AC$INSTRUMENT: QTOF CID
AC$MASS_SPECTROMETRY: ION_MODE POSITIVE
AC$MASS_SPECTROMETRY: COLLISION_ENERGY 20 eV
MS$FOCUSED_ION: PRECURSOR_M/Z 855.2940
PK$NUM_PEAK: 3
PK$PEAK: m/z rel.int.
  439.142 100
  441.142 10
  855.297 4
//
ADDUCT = [2M+Na]+
FORMULA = C20H24N4O4S
